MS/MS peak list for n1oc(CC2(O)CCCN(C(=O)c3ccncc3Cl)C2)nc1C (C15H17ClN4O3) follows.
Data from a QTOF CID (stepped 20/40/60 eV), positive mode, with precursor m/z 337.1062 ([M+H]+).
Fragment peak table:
| Peak | m/z | intensity |
| :--- | :--- | :--- |
| 1 | 76.018 | 6 |
| 2 | 84.984 | 17 |
| 3 | 111.995 | 46 |
| 4 | 113.999 | 26 |
| 5 | 139.990 | 100 |
| 6 | 235.064 | 15 |
| 7 | 319.096 | 68 |
| 8 | 337.107 | 26 |
CCS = 172.4
